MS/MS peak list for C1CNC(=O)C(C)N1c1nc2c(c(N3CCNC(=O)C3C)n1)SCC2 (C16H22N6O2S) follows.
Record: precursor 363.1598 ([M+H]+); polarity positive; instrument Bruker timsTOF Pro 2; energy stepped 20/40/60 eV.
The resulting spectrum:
+++, >30%: m/z 221.0861 [C10H13N4S+] 292.1231 [C13H18N5OS+] 335.1652 [C15H23N6OS+] 363.1604 [C16H23N6O2S+]
++, 5-30%: m/z 193.0577 194.0692 195.0706 [C8H11N4S+] 207.0705 [C9H11N4S+] 238.1123 [C10H16N5S+] 264.1281 [C12H18N5S+] 266.1126 307.1709 [C14H23N6S+]
